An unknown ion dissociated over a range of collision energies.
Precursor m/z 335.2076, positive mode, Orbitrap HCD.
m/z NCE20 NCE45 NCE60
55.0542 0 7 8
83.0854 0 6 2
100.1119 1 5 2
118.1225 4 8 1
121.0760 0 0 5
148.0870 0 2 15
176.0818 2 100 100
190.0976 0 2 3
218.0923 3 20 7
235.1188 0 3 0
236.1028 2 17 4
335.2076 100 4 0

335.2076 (C17H27N4O3+) is most intense at low collision energy but is overtaken by 176.0818 (C9H10N3O+) at high collision energy.
Adduct: [M+H]+
Formula: C17H26N4O3
Smiles: c1(C)c(CCC(=O)NC(CO)C(C)CC)c(C)nc2cc(=O)[nH]n12
